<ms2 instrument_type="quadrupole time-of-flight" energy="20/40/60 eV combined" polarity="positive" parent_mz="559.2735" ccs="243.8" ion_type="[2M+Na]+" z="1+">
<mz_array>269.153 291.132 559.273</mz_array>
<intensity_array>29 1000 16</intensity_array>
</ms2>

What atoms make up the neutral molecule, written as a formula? C13H20N2O4
